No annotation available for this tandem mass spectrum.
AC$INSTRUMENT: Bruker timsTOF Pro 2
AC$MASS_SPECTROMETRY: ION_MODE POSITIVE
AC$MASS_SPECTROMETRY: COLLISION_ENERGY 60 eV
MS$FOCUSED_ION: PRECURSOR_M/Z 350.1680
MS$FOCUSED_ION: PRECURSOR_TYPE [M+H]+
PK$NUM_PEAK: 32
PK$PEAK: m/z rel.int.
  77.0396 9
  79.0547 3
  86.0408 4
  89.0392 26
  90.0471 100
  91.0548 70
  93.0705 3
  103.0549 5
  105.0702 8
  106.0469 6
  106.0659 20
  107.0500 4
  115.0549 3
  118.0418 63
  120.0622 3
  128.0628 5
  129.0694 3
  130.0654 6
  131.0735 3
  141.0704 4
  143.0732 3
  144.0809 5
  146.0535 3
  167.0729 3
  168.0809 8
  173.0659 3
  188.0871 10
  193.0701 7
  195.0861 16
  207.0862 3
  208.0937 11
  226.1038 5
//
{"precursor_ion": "C18H22F2N3O2+", "formula": "C18H21F2N3O2", "rdbe": "9", "groups": "amide, alcohol, benzene ring, pyrrolidine, pyrazole", "smiles": "c1cc(C(=O)N2CC(F)(F)CC2CO)ccc1Cn1nc(C)cc1C"}
